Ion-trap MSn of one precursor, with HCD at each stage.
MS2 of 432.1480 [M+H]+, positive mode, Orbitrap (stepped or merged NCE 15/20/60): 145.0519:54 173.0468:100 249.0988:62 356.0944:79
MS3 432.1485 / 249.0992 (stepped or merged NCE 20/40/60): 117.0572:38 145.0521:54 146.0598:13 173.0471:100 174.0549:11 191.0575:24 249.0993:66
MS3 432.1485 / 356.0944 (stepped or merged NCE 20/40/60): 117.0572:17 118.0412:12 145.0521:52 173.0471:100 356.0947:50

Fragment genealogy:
C22H26NO6S+, minus C9H11O2S gives C13H15NO4+
C22H26NO6S+, minus C3H8O2 gives C19H18NO4S+
formula	C22H25NO6S
smiles	COCCOC(=O)c1c(C)oc2ccc(NS(=O)(=O)c3c(C)cc(C)cc3C)cc12
